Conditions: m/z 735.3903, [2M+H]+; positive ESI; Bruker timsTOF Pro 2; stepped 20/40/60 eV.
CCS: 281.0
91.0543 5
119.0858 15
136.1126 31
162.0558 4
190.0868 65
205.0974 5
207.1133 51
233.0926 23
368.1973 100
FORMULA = C21H25N3O3
FRAGMENTS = 368.1973 C21H26N3O3+, 233.0926 C12H13N2O3+, 207.1133 C11H15N2O2+, 205.0974 C11H13N2O2+, 190.0868 C11H12NO2+, 136.1126 C9H14N+, 119.0858 C9H11+, 91.0543 C7H7+
DIAGNOSTIC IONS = 91.0543 = benzyl/tropylium
SMILES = CC(CNC(=O)NCCCN1C(=O)COc2ccccc21)c1ccccc1
